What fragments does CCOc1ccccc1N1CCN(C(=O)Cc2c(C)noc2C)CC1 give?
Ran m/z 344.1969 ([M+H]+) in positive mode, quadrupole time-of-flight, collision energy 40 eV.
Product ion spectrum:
Tall (above 30% of base peak) at m/z 301.1555 [C17H21N2O3+],207.1497 [C12H19N2O+],207.1132 [C11H15N2O2+],164.1079 [C10H14NO+],136.0762 [C8H10NO+],110.0610 [C6H8NO+].
Medium (5-30%) at m/z 135.0684 [C8H9NO+],118.0658 [C8H8N+].
